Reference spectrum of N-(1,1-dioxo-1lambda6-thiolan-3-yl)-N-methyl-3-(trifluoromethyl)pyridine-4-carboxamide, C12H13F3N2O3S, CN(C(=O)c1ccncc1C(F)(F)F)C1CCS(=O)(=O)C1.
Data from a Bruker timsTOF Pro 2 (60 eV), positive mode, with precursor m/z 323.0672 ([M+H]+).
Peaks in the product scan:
# ProductMz,rel. int.,assignment
68.996,0.06,
77.040,0.09,
110.036,0.03,
119.011,0.39,
133.076,0.05,C8H9N2+
134.039,0.16,
146.022,1.00,C6H3F3N+
148.036,0.15,C6H5F3N+
161.045,0.12,
161.069,0.07,C9H9N2O+
162.054,0.20,
165.049,0.05,
166.051,0.06,
174.016,0.15,C7H3F3NO+
220.075,0.04,
229.057,0.03,C10H8F3N2O+
